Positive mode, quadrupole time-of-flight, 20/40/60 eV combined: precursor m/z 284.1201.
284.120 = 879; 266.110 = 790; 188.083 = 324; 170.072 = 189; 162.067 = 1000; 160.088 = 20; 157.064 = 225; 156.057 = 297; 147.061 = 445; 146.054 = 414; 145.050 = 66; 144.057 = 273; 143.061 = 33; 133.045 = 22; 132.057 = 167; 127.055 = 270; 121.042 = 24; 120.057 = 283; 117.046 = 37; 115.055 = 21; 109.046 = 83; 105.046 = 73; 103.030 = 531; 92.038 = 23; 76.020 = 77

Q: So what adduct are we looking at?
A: [M+H]+
Q: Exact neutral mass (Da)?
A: 283.1121
Q: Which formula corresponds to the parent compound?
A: C16H14FN3O
Q: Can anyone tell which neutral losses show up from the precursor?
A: H2O (water) to 266.110
Q: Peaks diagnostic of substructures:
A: 109.046 = fluorobenzyl
Q: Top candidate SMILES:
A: C1C(O)CN(c2cc(C#N)ccn2)C1c1ccc(F)cc1
